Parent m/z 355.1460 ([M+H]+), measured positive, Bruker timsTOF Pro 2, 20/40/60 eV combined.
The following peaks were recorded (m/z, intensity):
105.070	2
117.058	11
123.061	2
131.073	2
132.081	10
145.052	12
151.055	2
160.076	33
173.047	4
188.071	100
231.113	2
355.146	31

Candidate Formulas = C20H19FN2O3 (+2.1 ppm), C12H18N8O5 (-3.6 ppm), C20H22N2O2S (-4.2 ppm), C14H24ClFN2O5 (+8.3 ppm); 77 CHNOPSFCl formulas within 10 ppm
Formula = C20H19FN2O3
Precursor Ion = C20H20FN2O3+
Fragments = 173.047 C10H7NO2+, 160.076 C10H10NO+, 145.052 C9H7NO+, 132.081 C9H10N+, 117.058 C8H7N+
Smiles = CC1(C)C(=O)Nc2cc(C(=O)N3CCOc4cccc(F)c4C3)ccc21
